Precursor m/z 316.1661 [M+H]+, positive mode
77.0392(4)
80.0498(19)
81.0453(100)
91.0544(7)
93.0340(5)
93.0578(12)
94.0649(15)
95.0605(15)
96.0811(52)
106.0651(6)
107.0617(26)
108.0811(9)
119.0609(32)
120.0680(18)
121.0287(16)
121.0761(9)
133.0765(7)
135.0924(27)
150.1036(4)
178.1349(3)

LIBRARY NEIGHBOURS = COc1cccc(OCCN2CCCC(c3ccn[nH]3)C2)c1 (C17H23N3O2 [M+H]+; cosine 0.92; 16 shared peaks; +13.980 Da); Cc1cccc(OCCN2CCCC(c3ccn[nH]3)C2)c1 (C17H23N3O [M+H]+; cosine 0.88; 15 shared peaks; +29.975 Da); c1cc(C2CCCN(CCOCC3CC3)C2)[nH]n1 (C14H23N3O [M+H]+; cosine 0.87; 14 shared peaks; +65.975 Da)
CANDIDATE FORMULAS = C17H21N3O3 (+1.7 ppm), C15H23F2N3S (+2.4 ppm), C14H25ClF3NO (+3.6 ppm), C16H26ClNO3 (-4.1 ppm), C11H26ClN3O5 (+8.6 ppm); 34 CHNOPSFCl formulas within 10 ppm
FORMULA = C17H21N3O3
FRAGMENTS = 119.0609 C7H7N2+; 96.0811 C6H10N+; 81.0453 C4H5N2+
SMILES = O=C(O)c1ccccc1OCCN1CCCC(c2ccn[nH]2)C1
INSTRUMENT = Bruker timsTOF Pro 2
COLLISION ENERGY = 60 eV
CCS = 172.7
